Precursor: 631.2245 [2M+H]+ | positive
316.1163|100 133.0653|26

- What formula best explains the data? C15H16F3NO3
- rdbe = 7
- What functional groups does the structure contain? carboxylic acid; amide; benzene ring; pyrrolidine; trifluoromethyl
- Compound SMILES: CCc1ccccc1C(=O)N1CCC(C(=O)O)(C(F)(F)F)C1
- Instrument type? Bruker timsTOF Pro 2
- Which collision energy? 20/40/60 eV combined
- Collision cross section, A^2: 236.9
